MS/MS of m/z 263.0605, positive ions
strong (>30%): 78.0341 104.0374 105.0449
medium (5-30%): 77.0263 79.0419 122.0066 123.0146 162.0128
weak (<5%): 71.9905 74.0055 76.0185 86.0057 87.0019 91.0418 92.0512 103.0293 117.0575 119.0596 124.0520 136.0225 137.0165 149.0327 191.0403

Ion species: [M+H]+. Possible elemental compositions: C11H10N4O2S (+3.0 ppm), C8H8F2N4O4 (+7.1 ppm), C5H10ClF3N6O (-9.3 ppm); 37 CHNOPSFCl formulas within 10 ppm. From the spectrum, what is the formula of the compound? C11H10N4O2S. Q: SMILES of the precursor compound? O=C(O)C1CN(c2nnc(-c3ccccn3)s2)C1. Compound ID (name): 1-[5-(pyridin-2-yl)-1,3,4-thiadiazol-2-yl]azetidine-3-carboxylic acid. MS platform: Bruker timsTOF Pro 2. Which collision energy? 60 eV. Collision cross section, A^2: 156.7.
